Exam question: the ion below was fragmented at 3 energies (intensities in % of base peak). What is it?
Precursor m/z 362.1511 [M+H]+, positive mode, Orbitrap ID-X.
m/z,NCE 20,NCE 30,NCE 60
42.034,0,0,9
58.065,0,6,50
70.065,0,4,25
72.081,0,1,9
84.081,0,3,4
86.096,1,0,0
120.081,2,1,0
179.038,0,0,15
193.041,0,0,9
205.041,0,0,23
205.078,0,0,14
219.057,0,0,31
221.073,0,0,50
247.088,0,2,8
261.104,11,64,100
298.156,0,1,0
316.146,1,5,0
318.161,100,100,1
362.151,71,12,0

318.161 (C17H21FN3O2+) rules the low-energy spectrum, and 261.104 (C14H14FN2O2+) rules the high-energy one.
- Determine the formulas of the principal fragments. 318.161 C17H21FN3O2+, 261.104 C14H14FN2O2+, 221.073 C11H10FN2O2+, 219.057 C11H8FN2O2+, 205.078 C11H10FN2O+, 205.041 C10H6FN2O2+, 179.038 C9H6FNO2+, 70.065 C4H8N+
- Assigned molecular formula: C18H20FN3O4
- Assign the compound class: Organoheterocyclic compounds > Quinolines and derivatives > Quinoline carboxylic acids
- Exam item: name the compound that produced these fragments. Levofloxacin
- Structure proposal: CC1COc2c(N3CCN(C)CC3)c(F)cc3c(=O)c(C(=O)O)cn1c23
